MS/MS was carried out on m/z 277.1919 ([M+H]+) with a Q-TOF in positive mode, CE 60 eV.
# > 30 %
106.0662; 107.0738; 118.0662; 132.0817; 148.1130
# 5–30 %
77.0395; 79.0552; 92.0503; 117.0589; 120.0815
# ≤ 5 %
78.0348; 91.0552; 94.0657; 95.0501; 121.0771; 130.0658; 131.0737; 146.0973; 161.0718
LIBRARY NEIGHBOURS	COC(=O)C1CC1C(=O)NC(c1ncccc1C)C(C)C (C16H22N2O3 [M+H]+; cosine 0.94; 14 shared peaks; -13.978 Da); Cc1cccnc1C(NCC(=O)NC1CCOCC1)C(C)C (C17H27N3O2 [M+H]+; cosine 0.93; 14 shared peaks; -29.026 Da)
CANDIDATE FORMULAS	C16H24N2O2 (+3.1 ppm), C11H25ClN6 (+6.2 ppm), C9H21FN8O (+8.6 ppm); 8 CHNOPSFCl formulas within 10 ppm
FORMULA	C16H24N2O2
FRAGMENTS	148.1130 C10H14N+; 132.0817 C9H10N+; 120.0815 C8H10N+; 107.0738 C7H9N+; 106.0662 C7H8N+; 92.0503 C6H6N+; 79.0552 C6H7+; 77.0395 C6H5+
SMILES	Cc1cccnc1C(NC(=O)C1CC(C)(O)C1)C(C)C
